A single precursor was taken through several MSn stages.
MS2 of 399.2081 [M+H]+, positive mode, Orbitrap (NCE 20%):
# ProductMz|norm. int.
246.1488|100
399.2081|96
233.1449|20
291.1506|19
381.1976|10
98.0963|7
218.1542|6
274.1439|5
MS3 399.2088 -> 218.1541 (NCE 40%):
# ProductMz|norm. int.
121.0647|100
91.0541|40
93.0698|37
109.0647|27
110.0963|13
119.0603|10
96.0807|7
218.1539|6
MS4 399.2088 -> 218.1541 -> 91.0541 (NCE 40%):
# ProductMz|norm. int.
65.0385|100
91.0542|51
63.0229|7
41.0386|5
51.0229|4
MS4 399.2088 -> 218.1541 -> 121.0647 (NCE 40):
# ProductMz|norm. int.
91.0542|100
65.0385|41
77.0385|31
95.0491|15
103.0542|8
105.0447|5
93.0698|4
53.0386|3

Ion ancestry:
C23H28FN2O3+ -(C9H8FNO2)-> C14H20NO+ -(C7H13NO)-> C7H7+
C23H28FN2O3+ -(C9H8FNO2)-> C14H20NO+ -(C6H11N)-> C8H9O+
- Composition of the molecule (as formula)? C23H27FN2O3
- SMILES: c1ccc(CNC(=O)C2(C)CCCN(C(=O)COc3cccc(C)c3)C2)cc1F
- Name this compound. N-[(3-FLUOROPHENYL)METHYL]-3-METHYL-1-[2-(3-METHYLPHENOXY)ACETYL]PIPERIDINE-3-CARBOXAMIDE
